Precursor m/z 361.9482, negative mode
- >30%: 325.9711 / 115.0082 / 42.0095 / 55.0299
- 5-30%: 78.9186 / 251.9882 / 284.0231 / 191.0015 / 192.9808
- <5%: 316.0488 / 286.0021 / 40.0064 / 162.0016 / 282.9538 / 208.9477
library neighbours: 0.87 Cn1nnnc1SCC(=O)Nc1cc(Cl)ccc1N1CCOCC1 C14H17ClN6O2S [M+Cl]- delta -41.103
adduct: [M+Cl]-
formula: C10H10BrN5OS
fragments: 325.9711 C10H9BrN5OS-; 115.0082 C2H3N4S-; 78.9186 Br-
groups: amide; thioether; benzene ring; aryl bromide
smiles: Cn1nnnc1SCC(=O)Nc1cccc(Br)c1
instrument: Orbitrap ID-X, MSn scans merged into one pseudo-MS2
collision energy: NCE 15/20/40/60 merged
